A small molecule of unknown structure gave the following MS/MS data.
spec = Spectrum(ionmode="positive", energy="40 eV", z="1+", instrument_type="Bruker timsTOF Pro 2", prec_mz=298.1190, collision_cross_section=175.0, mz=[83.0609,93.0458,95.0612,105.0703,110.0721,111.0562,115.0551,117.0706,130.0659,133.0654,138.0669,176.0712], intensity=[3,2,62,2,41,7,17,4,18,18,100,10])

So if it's [M+H]+, the molecule itself is 298.1190 - 1.0073 = 297.1117 Da.
Candidate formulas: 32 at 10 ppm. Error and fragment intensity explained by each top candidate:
C9H15N9OS -1.0 ppm, 100%
C16H15N3O3 +1.3 ppm, 100%
C13H16FN3O4 -2.6 ppm, 100%
C11H16ClN7O +4.2 ppm, 100%
Tied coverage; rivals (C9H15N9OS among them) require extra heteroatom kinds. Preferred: C16H15N3O3, +1.3 ppm, RDBE 11.
With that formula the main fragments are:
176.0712 C10H10NO2+, loss of C6H6N2O
138.0669 C6H8N3O+, loss of C10H8O2
133.0654 C9H9O+, loss of C7H7N3O2
130.0659 C9H8N+, loss of C7H8N2O3
115.0551 C9H7+, loss of C7H9N3O3
110.0721 C5H8N3+, loss of C11H8O3
95.0612 C5H7N2+, loss of C11H9NO3
In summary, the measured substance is Cc1cc(C(=O)NC2CC(C(=O)O)c3ccccc32)ncn1, of composition C16H15N3O3.
